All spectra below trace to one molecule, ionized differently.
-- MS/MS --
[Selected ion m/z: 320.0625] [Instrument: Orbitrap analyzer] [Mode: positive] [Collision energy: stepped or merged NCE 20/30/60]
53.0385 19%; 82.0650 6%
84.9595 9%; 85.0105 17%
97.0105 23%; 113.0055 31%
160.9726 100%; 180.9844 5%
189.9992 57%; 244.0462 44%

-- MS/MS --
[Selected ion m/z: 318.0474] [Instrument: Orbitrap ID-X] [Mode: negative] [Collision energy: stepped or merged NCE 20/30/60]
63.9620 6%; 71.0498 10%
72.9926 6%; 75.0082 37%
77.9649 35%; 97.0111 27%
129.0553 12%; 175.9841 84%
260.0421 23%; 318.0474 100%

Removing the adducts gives 319.0552 from 320.0625 as [M+H]+; 319.0547 from 318.0474 as [M-H]-.
{"formula": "C12H17NO5S2", "fragments": "from the [M-H]- precursor, 260.0421 C10H14NO3S2-; 175.9841 C5H6NO2S2-; 97.0111 C5H5S-; 77.9649 NO2S-; 75.0082 C2H3O3-", "smiles": "Cc1ccsc1S(=O)(=O)N1CCC(OCC(=O)O)CC1"}
